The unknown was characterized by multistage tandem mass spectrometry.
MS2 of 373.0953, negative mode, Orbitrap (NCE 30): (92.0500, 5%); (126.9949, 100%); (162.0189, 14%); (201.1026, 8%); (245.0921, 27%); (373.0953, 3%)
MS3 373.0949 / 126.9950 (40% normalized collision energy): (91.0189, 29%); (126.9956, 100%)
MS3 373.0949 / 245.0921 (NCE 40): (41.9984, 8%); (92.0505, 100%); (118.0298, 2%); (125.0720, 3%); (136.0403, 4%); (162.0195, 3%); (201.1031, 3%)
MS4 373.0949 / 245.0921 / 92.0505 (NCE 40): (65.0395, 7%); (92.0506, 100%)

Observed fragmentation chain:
C19H18ClN2O4-, minus C13H14N2O3 gives C6H4ClO-
C19H18ClN2O4-, minus C6H5ClO gives C13H13N2O3-, minus C7H7NO3 gives C6H6N-
In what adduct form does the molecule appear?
[M-H]-
What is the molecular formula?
C19H19ClN2O4
Suggested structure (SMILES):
O=C(O)c1cccc(NC(=O)N2CCC(Oc3ccccc3Cl)CC2)c1
